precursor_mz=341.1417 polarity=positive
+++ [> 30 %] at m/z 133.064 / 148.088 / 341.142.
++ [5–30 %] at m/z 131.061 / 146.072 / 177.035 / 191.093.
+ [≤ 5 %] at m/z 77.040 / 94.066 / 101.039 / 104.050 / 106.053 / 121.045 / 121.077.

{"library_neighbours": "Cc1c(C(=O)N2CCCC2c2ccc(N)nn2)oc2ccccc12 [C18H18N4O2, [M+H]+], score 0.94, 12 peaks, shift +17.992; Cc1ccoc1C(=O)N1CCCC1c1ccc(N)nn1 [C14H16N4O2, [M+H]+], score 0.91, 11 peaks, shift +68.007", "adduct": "[M+H]+", "neutral_mass": "340.1336", "candidate_formulas": "C18H17FN4O2 (+2.6 ppm), C18H26ClO2P (-4.3 ppm), C17H21FO6 (+6.5 ppm), C21H24S2 (+7.3 ppm), C15H21FN4O2S (-7.4 ppm); 61 CHNOPSFCl formulas within 10 ppm", "formula": "C18H17FN4O2", "fragments": "177.035 C10H6FO2+; 133.064 C9H9O+; 121.045 C8H6F+", "smiles": "Cc1c(C(=O)N2CCCC2c2ccc(N)nn2)oc2ccc(F)cc12", "instrument": "Bruker timsTOF Pro 2", "collision_energy": "20/40/60 eV combined", "ccs": "182.2"}
